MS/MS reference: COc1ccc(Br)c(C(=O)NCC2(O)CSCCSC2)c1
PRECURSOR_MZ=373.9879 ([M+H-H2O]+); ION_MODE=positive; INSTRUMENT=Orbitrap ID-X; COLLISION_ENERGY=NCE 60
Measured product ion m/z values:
strong (>30%): 124.0510 145.0130 212.9537
medium (5-30%): 61.0101 78.0457 85.0099 99.0254 104.9820 111.0253 116.9819 169.9351
weak (<5%): 156.9635 172.9589 202.9692
